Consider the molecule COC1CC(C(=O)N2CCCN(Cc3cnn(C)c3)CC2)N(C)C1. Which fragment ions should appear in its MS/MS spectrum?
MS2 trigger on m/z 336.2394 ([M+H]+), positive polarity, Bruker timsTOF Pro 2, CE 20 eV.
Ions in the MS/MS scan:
strong (>30%): 114.092 [C6H12NO+] 240.171 [C12H22N3O2+] 336.240 [C17H30N5O2+]
medium (5-30%): 82.066 [C5H8N+] 95.061 [C5H7N2+]
weak (<5%): 112.077 [C6H10NO+]
